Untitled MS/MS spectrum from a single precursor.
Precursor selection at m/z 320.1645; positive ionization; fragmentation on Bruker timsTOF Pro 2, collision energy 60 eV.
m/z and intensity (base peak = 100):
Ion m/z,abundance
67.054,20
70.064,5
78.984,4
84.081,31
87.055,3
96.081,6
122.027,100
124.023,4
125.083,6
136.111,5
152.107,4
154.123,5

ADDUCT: [M+H]+
FORMULA: C13H25N3O4S
SMILES: CN(CC(=O)NC1CCCC1N1CCC(O)C1)S(C)(=O)=O
